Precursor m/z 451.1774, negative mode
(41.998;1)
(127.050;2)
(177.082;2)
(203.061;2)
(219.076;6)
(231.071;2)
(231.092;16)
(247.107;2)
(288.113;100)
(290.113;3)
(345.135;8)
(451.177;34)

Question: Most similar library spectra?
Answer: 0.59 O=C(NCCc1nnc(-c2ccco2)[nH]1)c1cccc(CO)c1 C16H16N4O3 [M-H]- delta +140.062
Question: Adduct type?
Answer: [M-H]-
Question: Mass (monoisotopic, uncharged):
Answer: 452.1860
Question: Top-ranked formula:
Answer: C24H25FN4O4
Question: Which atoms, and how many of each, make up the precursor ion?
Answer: C24H24FN4O4-
Question: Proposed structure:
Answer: COc1ccccc1CN1C(=O)NC(CCC(=O)NCCc2c[nH]c3ccc(F)cc23)C1=O
Question: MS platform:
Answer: Orbitrap ID-X
Question: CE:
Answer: 20% (normalized)
